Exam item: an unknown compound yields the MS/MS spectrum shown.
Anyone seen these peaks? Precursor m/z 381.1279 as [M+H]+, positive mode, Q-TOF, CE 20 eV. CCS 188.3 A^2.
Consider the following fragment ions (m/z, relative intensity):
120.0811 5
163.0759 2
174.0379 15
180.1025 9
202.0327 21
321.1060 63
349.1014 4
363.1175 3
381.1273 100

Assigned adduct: [M+H]+. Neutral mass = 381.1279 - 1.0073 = 380.1206 Da.
The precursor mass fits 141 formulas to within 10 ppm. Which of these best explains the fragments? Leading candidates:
C13H28Cl2FN2O3P +2.0 ppm, 86%
C11H25ClN2O10 +2.2 ppm, 74%
C21H20N2O3S +3.1 ppm, 100%
In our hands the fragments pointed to C21H20N2O3S: +3.1 ppm, RDBE 13.
Which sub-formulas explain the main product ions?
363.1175 C21H19N2O2S+, loss of water (H2O)
349.1014 C20H17N2O2S+, loss of methanol (CH4O)
321.1060 C19H17N2OS+, loss of C2H4O2
202.0327 C11H8NOS+, loss of C10H13NO2
180.1025 C10H14NO2+, loss of C11H7NOS
174.0379 C10H8NS+, loss of C11H13NO3
120.0811 C8H10N+, loss of C13H11NO3S; phenylalanine immonium
Give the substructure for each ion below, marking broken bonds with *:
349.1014 *C(=O)C(Cc1ccccc1)NC(=O)Cc1csc(-c2ccccc2)n1
321.1060 *C(Cc1ccccc1)NC(=O)Cc1csc(-c2ccccc2)n1
202.0327 *C(=O)Cc1csc(-c2ccccc2)n1
180.1025 *NC(Cc1ccccc1)C(=O)OC
In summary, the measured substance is COC(=O)C(Cc1ccccc1)NC(=O)Cc1csc(-c2ccccc2)n1, of composition C21H20N2O3S.
